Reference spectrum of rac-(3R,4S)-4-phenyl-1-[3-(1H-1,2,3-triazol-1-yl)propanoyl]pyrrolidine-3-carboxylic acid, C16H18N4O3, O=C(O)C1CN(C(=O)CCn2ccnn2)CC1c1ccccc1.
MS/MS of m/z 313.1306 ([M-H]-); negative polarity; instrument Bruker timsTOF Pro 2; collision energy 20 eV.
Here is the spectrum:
68.026=7 (C2H2N3-) | 117.071=10 (C9H9-) | 139.062=13 (C5H7N4O-) | 190.088=15 (C11H12NO2-) | 244.098=100 (C14H14NO3-) | 269.140=5 (C15H17N4O-) | 313.131=34 (C16H17N4O3-)
CCS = 174.7
